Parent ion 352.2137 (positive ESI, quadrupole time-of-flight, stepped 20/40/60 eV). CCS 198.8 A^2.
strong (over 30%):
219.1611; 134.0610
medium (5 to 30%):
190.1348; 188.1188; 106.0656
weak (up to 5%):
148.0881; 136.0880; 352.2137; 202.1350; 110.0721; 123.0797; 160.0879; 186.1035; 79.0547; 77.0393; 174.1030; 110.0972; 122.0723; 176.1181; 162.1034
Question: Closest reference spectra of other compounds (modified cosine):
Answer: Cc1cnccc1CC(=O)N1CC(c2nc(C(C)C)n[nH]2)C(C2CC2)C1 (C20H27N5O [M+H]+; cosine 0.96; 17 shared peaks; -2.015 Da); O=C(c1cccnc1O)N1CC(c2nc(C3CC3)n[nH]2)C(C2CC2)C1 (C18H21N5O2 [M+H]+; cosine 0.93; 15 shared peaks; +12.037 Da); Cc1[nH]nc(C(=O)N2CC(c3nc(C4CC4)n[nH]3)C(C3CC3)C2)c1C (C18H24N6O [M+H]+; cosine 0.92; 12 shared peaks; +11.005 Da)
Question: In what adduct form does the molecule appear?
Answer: [M+H]+
Question: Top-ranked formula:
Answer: C20H25N5O
Question: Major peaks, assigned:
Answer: 219.1611 C12H19N4+, 190.1348 C11H16N3+, 188.1188 C11H14N3+, 134.0610 C8H8NO+, 106.0656 C7H8N+
Question: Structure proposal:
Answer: Cc1cnccc1CC(=O)N1CC(c2nc(C3CC3)n[nH]2)C(C2CC2)C1
